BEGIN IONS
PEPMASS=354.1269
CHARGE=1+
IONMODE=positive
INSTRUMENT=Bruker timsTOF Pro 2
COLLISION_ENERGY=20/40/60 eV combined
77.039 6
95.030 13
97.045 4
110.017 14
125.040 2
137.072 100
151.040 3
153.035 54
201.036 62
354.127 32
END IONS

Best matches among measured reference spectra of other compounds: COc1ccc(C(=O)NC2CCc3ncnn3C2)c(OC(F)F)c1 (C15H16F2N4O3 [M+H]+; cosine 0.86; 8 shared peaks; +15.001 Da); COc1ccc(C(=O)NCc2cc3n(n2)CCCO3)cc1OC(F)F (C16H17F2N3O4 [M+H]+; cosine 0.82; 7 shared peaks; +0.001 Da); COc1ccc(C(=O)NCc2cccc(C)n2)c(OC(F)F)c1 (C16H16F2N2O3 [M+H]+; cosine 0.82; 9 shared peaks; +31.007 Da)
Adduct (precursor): [M+H]+
Possible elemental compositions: C11H20F5N3O2S (0.0 ppm), C16H17F2N3O4 (+2.6 ppm), C10H19F4N3O6 (-3.9 ppm), C13H21F2N3O4S (-7.0 ppm); 80 CHNOPSFCl formulas within 10 ppm
So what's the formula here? C16H17F2N3O4
What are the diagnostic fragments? 77.039 = phenyl
Does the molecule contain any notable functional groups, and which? amide; methoxy; benzene ring; pyrazole
Common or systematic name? 2-(difluoromethoxy)-4-methoxy-N-({5H,6H,7H-pyrazolo[3,2-b][1,3]oxazin-2-yl}methyl)benzamide
Which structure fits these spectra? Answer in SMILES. COc1ccc(C(=O)NCc2cc3n(n2)CCCO3)c(OC(F)F)c1
